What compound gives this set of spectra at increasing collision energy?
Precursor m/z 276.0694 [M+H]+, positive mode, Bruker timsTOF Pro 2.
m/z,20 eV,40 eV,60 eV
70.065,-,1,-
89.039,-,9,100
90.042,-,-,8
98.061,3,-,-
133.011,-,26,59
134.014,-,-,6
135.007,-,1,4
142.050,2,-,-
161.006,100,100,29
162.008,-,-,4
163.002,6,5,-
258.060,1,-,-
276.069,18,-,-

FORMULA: C14H13NO3S
SMILES: C1CN(C(=O)c2cc3ccccc3s2)CC1C(=O)O
